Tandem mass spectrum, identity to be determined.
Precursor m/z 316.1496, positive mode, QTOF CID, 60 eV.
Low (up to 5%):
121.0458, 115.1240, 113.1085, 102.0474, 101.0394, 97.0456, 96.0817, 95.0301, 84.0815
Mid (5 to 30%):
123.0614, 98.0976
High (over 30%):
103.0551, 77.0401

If [M+H]+ is correct, the neutral compound is 316.1496 - 1.0073 = 315.1423 Da.
formula_candidates=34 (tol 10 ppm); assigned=C14H22FN3O2S; error=+2.1 ppm; rdbe=5
The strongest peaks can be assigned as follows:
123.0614 C8H8F+, loss of C6H15N3O2S
98.0976 C6H12N+, loss of C8H11FN2O2S
97.0456 C6H6F+, loss of C8H17N3O2S
The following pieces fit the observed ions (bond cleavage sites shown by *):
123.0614 *C(C)c1ccccc1F
98.0976 *CC1CCCN(*)C1
97.0456 *c1ccccc1F
Answer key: N-({1-[1-(2-fluorophenyl)ethyl]piperidin-3-yl}methyl)aminosulfonamide (C14H22FN3O2S); SMILES CC(c1ccccc1F)N1CCCC(CNS(N)(=O)=O)C1
